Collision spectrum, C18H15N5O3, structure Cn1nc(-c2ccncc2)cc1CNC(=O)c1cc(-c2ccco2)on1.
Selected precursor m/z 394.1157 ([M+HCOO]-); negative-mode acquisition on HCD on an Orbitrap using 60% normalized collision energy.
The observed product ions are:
44.9979 88
64.0190 31
65.9983 842
67.0188 85
78.0348 26
90.0349 73
92.0141 23
134.0248 999
